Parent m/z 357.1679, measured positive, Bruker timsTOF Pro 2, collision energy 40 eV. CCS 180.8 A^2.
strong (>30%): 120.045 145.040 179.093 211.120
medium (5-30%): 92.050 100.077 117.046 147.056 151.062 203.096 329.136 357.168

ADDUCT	[M+H]+
FORMULA	C17H20N6O3
SMILES	CCn1c(C2CC(OC)CN2C(=O)c2ccc3cncn3c2)n[nH]c1=O
